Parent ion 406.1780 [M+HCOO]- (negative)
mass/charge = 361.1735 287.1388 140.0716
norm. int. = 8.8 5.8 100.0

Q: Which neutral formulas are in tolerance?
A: C19H24FN3O3 (-1.0 ppm), C12H30ClFN5O2P (-3.2 ppm), C14H27N5O4S (+3.9 ppm), C17H24ClN7 (+4.5 ppm), C18H19N9 (+9.6 ppm); 57 CHNOPSFCl formulas within 10 ppm
Q: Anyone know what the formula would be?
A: C19H24FN3O3
Q: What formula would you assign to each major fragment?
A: 287.1388 C16H19N2O3-; 140.0716 C7H10NO2-
Q: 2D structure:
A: CCCNC(=O)CCC(=O)N1CCC(c2noc3cc(F)ccc23)CC1
Q: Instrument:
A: Bruker timsTOF Pro 2
Q: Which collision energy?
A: 20 eV
Q: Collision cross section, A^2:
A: 195.5
